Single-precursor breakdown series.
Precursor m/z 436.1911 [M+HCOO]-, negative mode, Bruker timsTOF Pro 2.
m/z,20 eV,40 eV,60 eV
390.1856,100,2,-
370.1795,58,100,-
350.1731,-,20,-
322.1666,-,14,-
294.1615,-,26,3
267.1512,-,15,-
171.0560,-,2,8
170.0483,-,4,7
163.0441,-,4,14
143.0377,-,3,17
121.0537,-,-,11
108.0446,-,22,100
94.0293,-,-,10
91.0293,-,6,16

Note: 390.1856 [C18H22F2N7O-] is the top peak at low CE, replaced by 108.0446 [C6H6NO-] once the energy is high.
Q: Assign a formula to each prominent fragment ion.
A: 390.1856 C18H22F2N7O-, 370.1795 C18H21FN7O-, 350.1731 C18H20N7O-, 108.0446 C6H6NO-
Q: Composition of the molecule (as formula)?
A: C18H23F2N7O
Q: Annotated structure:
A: C1C2CCCC2(CNC(=O)C2(C)CC(F)(F)C2)CN1c1ccc2nnnn2n1
